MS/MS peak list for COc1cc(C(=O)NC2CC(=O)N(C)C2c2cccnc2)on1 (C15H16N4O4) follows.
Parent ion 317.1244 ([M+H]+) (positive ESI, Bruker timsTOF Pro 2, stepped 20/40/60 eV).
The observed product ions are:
**S (> 30 %)** 175.0872 [C10H11N2O+],317.1253 [C15H17N4O4+]
**M (5–30 %)** 80.0497 [C5H6N+],91.0546,116.0498 [C8H6N+],117.0577 [C8H7N+],118.0644 [C8H8N+],126.0189 [C5H4NO3+],131.0614 [C8H7N2+],132.0693 [C8H8N2+],147.0922 [C9H11N2+],286.0827 [C14H12N3O4+]
**W (≤ 5 %)** 106.0653 [C7H8N+],134.0602 [C8H8NO+],145.0764 [C9H9N2+],258.0883 [C13H12N3O3+]
CCS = 182.4
